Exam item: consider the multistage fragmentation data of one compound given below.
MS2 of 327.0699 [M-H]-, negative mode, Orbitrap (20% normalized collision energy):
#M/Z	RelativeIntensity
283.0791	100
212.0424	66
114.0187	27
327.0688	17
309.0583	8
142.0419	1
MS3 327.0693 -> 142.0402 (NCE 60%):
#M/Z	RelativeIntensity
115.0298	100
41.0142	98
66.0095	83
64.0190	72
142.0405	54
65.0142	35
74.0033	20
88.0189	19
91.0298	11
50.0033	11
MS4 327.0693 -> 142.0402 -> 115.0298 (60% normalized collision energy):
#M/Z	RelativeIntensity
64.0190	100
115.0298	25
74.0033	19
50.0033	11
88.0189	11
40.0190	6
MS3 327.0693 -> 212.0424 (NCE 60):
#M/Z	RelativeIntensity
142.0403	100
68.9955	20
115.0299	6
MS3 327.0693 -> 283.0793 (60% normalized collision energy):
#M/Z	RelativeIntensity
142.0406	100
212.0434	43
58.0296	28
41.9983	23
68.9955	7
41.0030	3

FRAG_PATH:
C13H10F3N4O3- -(C5H6F3NO3)-> C8H4N3- -(CHN)-> C7H3N2-
C13H10F3N4O3- -(C4H5NO3)-> C9H5F3N3-
C13H10F3N4O3- -(CO2)-> C12H10F3N4O-
{"formula": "C13H11F3N4O3", "smiles": "NC(=O)CC(Nc1nc(C(F)(F)F)nc2ccccc12)C(=O)O", "name": "3-carbamoyl-2-{[2-(trifluoromethyl)quinazolin-4-yl]amino}propanoic acid"}
